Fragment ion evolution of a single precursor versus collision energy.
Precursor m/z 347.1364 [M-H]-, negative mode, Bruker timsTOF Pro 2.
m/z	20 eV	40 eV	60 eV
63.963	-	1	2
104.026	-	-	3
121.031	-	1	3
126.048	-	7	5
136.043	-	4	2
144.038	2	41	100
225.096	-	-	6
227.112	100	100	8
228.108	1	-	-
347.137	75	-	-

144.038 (C5H4F2N3-) becomes the base peak at high energy, while 227.112 (C10H13F2N4-) holds that role at low energy.
Determine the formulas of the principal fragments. 227.112 C10H13F2N4-; 144.038 C5H4F2N3-
MolecularFormula: C14H22F2N4O2S
Annotated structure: CCCCS(=O)(=O)N1CCC(CNc2nccc(C(F)F)n2)C1
Substance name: N-{[1-(butane-1-sulfonyl)pyrrolidin-3-yl]methyl}-4-(difluoromethyl)pyrimidin-2-amine
